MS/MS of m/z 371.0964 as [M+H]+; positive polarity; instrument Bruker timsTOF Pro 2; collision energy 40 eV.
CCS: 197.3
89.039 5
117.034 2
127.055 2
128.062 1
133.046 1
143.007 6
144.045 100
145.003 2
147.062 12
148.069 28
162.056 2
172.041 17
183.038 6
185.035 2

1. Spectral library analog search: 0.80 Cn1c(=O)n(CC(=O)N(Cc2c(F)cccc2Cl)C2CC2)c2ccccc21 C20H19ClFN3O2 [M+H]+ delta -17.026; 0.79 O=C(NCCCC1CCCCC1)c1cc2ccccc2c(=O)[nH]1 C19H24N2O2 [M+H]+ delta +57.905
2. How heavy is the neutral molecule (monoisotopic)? 370.0884
3. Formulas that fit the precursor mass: C8H19ClF3N6O3P (-1.5 ppm), C20H16ClFN2O2 (+1.9 ppm), C11H9F3N10O2 (+7.9 ppm); 148 CHNOPSFCl formulas within 10 ppm
4. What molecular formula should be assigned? C20H16ClFN2O2
5. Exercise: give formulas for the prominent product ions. 183.038 C10H9ClF+, 172.041 C10H6NO2+, 148.069 C10H9F+, 147.062 C10H8F+, 143.007 C7H5ClF+
6. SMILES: O=C(NC1CC(c2ccc(F)c(Cl)c2)C1)c1cc2ccccc2c(=O)[nH]1
